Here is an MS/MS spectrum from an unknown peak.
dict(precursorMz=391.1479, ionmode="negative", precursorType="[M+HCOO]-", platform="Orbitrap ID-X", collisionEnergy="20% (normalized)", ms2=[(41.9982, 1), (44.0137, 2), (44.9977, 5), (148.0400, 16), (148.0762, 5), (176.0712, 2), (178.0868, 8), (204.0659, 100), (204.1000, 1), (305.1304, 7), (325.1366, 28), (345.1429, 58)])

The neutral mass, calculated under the [M+HCOO]- assumption, is 391.1479 - 44.9982 = 346.1497 Da.
Accurate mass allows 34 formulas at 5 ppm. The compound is C16H21F3N2O3 (-2.1 ppm, 6 rings plus double bonds).
Fragments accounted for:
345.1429 C16H20F3N2O3-, loss of formic acid from the adduct (CH2O2)
325.1366 C16H19F2N2O3-, loss of CH3FO2
204.0659 C11H10NO3-, loss of C6H12F3NO2
178.0868 C10H12NO2-, loss of C7H10F3NO3
148.0400 C8H6NO2-, loss of C9H16F3NO3
The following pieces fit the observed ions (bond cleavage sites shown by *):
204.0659 *C(=O)NC1c2ccccc2OCC1CO
178.0868 *NC1c2ccccc2OCC1CO
Formula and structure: C16H21F3N2O3; CC(C)C(NC(=O)NC1c2ccccc2OCC1CO)C(F)(F)F
